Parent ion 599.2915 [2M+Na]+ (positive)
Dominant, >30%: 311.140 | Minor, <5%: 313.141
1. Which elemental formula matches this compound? C13H24N2O3S
2. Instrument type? Bruker timsTOF Pro 2
3. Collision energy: 40 eV
4. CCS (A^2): 248.6
